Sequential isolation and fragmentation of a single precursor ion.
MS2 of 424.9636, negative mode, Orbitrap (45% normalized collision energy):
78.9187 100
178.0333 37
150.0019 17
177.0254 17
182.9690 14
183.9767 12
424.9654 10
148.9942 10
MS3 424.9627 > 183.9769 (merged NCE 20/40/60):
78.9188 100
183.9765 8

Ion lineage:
C16H14BrN2O3S2- -(C9H7NO3S2)-> C7H7BrN-
ADDUCT: [M-H]-
FORMULA: C16H15BrN2O3S2
SMILES: CCc1cc(-c2csc(S(=O)(=O)Nc3ccc(C)cc3Br)c2)on1
NAME: N-(2-bromo-4-methylphenyl)-4-(3-ethyl-1,2-oxazol-5-yl)thiophene-2-sulfonamide
